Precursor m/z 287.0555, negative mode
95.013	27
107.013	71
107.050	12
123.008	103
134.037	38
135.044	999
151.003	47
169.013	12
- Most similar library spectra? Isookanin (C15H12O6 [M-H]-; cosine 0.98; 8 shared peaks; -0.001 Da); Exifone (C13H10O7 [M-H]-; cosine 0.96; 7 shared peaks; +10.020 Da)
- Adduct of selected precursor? [M-H]-
- Molecular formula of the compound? C15H12O6
- What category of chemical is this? Linear 1,3-diarylpropanoids / Chalcones and dihydrochalcones
- Anyone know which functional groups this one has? ketone; phenol; benzene ring
- Output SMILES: O=C(C=Cc1ccc(O)c(O)c1)c1ccc(O)c(O)c1O
- Identify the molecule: Okanin
- Isolated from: Cacia confusa, Acacia confusa, Bidens pilosa, Bidens frondosa and 10 more
- Instrument: Orbitrap ID-X
- CE: 60% (normalized)
